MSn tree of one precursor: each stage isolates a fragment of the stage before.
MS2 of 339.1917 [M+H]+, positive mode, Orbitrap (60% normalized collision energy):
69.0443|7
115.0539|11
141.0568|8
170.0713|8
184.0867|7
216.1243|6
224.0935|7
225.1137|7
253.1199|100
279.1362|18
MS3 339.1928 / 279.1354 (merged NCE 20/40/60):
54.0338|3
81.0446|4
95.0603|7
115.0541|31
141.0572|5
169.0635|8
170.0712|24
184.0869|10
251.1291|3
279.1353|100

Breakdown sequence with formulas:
C18H23N6O+, minus C3H8O gives C15H15N6+
Question: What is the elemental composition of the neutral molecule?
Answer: C18H22N6O
Question: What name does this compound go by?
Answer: 4-methoxy-1-[4-methyl-5-(3-phenyl-1H-pyrazol-5-yl)-4H-1,2,4-triazol-3-yl]piperidine
Question: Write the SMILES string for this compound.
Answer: COC1CCN(c2nnc(-c3cc(-c4ccccc4)n[nH]3)n2C)CC1
